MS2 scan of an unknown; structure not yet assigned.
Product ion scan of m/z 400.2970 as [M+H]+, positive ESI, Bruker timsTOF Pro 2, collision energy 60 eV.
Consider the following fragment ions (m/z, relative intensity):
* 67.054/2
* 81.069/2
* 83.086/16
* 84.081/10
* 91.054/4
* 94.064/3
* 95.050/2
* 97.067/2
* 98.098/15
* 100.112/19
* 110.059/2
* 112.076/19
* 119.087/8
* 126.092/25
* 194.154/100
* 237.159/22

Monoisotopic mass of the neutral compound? 399.2886. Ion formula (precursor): C24H38N3O2+. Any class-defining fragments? 91.054 = benzyl/tropylium; 84.081 = tetrahydropyridinium (piperidine type). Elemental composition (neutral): C24H37N3O2. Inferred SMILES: CC(C)c1ccc(CCNC(=O)N2CCC(C(=O)N3CCCCCC3)CC2)cc1.
